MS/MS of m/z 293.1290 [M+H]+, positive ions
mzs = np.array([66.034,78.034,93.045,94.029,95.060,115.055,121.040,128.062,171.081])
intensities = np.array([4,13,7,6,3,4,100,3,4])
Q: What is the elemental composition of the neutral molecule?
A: C18H16N2O2
Q: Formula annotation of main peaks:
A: 121.040 C6H5N2O+, 93.045 C5H5N2+, 78.034 C5H4N+
Q: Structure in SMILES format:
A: O=C(Cc1coc2cc3c(cc12)CCC3)Nc1cccnc1
Q: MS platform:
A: Bruker timsTOF Pro 2
Q: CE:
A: 60 eV
Q: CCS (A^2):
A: 177.0
